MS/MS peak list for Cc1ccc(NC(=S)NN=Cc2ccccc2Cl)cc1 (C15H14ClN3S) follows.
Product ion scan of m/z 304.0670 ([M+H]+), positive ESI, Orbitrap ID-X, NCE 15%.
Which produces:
MAJOR (> 30 %): 304.067 [C15H15ClN3S+], 108.081 [C7H10N+]
MODERATE (5–30 %): 196.993 [C8H6ClN2S+], 140.026 [C7H7ClN+], 155.037 [C7H8ClN2+], 138.010 [C7H5ClN+], 270.079, 133.076
